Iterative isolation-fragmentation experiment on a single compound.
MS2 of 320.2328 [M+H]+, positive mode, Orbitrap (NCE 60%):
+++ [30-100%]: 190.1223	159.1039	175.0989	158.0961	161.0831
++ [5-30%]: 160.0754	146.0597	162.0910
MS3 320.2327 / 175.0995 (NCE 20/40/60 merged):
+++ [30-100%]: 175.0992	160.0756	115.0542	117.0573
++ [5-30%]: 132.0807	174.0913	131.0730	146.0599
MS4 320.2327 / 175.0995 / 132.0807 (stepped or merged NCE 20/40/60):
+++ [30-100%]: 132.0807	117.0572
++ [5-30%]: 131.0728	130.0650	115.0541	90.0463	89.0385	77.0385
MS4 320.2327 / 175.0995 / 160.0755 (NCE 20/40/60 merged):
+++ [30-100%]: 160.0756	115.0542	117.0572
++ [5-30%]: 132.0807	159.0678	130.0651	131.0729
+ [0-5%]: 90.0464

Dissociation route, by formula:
C18H30N3O2+, minus C7H17N2O gives C11H13NO+, minus C2H3O gives C9H10N+
C18H30N3O2+, minus C7H17N2O gives C11H13NO+, minus CH3 gives C10H10NO+
Q: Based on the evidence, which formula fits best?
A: C18H29N3O2
Q: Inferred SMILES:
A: COc1c(N)ccc2c1CCCC(N1CCN(CCO)CC1)C2
